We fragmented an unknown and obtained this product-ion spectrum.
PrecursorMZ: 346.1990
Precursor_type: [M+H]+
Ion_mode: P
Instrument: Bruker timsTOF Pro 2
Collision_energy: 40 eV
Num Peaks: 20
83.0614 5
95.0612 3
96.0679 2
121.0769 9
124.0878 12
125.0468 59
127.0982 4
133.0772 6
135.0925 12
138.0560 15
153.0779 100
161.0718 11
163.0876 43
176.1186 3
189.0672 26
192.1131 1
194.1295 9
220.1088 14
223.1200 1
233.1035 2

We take [M+H]+, so the intact neutral weighs 346.1990 - 1.0073 = 345.1917 Da.
Note: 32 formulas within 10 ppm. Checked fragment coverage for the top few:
C16H23N7O2 +1.2 ppm, 100%
C17H32NO2PS +7.5 ppm, 85%
C14H22F3N7 +8.2 ppm, 88%
C14H22F3N7 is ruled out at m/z 189.0672, a fragment that C16H23N7O2 explains as C10H9N2O2+.
Looks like C16H23N7O2 is the answer: fragments fit, +1.2 ppm, RDBE 9.
Major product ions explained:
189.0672 C10H9N2O2+, loss of C6H15N5
163.0876 C9H11N2O+, loss of C7H13N5O
153.0779 C6H9N4O+, loss of C10H15N3O
138.0560 C7H8NO2+, loss of C9H16N6
125.0468 C4H5N4O+, loss of C12H19N3O
These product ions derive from CCn1nc(C)nc1NC(=O)C1CCC(=O)N(C)C1c1nccn1C, molecular formula C16H23N7O2.
